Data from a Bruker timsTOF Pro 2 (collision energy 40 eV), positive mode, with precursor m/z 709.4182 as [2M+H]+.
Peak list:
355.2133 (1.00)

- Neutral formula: C20H26N4O2
- Which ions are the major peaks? 355.2133 C20H27N4O2+
